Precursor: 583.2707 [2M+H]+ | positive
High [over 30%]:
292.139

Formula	C11H16F3N5O
Instrument	Bruker timsTOF Pro 2
Collision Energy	20 eV
Ccs	224.5
